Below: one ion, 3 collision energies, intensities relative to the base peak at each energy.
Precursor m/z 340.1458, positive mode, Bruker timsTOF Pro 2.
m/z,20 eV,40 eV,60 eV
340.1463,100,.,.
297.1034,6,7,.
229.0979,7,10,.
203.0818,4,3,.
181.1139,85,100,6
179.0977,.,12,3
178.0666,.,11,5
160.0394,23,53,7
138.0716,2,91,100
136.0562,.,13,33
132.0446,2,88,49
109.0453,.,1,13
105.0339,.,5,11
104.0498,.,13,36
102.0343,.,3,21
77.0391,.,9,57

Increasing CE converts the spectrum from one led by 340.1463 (C19H19FN3O2+) to one led by 138.0716 (C8H9FN+).
ADDUCT: [M+H]+
FRAGMENTS: 181.1139 C10H14FN2+, 179.0977 C10H12FN2+, 178.0666 C10H9FNO+, 160.0394 C9H6NO2+, 138.0716 C8H9FN+, 136.0562 C8H7FN+, 132.0446 C8H6NO+, 109.0453 C7H6F+
FORMULA: C19H18FN3O2
SMILES: O=C(Cc1noc2ccccc12)N1CCN(c2ccc(F)cc2)CC1
